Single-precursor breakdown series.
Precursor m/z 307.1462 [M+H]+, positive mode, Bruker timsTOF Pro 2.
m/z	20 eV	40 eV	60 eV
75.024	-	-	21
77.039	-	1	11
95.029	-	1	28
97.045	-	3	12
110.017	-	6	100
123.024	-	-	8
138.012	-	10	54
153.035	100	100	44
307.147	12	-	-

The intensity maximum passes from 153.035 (C8H6FO2+) at low energy to 110.017 (C6H3FO+) at high energy.
Question: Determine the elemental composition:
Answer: C16H19FN2O3
Question: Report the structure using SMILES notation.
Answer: COc1cccc(F)c1C(=O)N1CCCC2C(=O)N(C)CC21
